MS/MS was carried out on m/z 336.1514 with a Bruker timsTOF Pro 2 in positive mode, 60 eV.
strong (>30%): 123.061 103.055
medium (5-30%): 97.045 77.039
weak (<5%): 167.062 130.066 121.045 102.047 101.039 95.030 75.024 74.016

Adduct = [M+H]+
Neutral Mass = 335.1434
Formula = C20H18FN3O
Smiles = c1cc(C)c(CN2CC(C#N)C3(C2)C(=O)Nc2ccccc23)cc1F
